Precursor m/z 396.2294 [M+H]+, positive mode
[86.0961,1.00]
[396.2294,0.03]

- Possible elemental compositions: C21H34NO4P (-1.1 ppm), C10H28F3N9O4 (+1.2 ppm), C23H29N3O3 (+3.1 ppm); 29 CHNOPSFCl formulas within 5 ppm
- Provide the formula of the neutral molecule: C23H29N3O3
- Assign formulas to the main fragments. 86.0961 C5H12N+
- RDBE: 11
- Which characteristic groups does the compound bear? amide, tertiary amine, carbamate, benzene ring
- 2D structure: CCOC(=O)Nc1ccc2c(c1)N(C(=O)CN(CC)CC)c1ccccc1CC2
- So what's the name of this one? CINPA1
- Which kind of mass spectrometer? Orbitrap ID-X
- Collision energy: NCE 30%
